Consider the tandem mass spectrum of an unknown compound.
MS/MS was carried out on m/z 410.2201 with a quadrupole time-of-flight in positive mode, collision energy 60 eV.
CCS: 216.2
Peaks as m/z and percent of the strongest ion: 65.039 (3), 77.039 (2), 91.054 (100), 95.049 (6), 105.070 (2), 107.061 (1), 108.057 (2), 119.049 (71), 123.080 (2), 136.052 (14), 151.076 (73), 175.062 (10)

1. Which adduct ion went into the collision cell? [M+H]+
2. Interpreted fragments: 151.076 C9H11O2+, 119.049 C8H7O+, 91.054 C7H7+
3. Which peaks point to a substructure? 91.054 = benzyl/tropylium; 77.039 = phenyl
4. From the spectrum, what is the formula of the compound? C22H27N5O3
5. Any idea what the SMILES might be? COc1cc(C(C)NC(=O)c2nc3nc(C)cc(C)n3n2)ccc1OC1CCCC1
